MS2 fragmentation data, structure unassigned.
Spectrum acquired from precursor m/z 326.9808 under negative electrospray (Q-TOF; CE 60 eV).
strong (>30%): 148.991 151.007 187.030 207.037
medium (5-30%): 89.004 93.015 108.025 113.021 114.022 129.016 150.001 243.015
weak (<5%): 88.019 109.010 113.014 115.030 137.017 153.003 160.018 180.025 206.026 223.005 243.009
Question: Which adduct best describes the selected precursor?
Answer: [M-H]-
Question: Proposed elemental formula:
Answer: C13H7ClF2N2O2S
Question: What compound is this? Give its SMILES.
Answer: N#Cc1cc(NS(=O)(=O)c2ccc(F)cc2F)ccc1Cl
